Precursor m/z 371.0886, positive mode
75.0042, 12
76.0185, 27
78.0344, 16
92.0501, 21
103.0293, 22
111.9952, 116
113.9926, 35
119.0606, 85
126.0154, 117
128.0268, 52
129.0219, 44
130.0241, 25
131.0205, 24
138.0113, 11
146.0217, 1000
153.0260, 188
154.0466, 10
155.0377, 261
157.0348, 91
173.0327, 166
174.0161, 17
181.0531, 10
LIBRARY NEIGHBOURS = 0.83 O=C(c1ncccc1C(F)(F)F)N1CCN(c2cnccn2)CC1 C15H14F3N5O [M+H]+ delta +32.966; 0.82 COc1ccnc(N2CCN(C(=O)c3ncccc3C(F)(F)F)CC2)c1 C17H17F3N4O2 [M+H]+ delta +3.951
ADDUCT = [M+H]+
CANDIDATE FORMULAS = C16H14ClF3N4O (+1.4 ppm), C12H15N6O6P (+6.1 ppm), C12H19ClN2O9 (+9.2 ppm); 161 CHNOPSFCl formulas within 10 ppm
FORMULA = C16H14ClF3N4O
PRECURSOR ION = C16H15ClF3N4O+
FRAGMENTS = 173.0327 C7H4F3N2+; 153.0260 C7H3F2N2+; 146.0217 C6H3F3N+; 129.0219 C5H6ClN2+; 126.0154 C6H2F2N+; 119.0606 C7H7N2+; 111.9952 C5H3ClN+
SMILES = O=C(c1ncccc1C(F)(F)F)N1CCN(c2ncccc2Cl)CC1
INSTRUMENT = Bruker timsTOF Pro 2
COLLISION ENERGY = 60 eV
CCS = 170.8
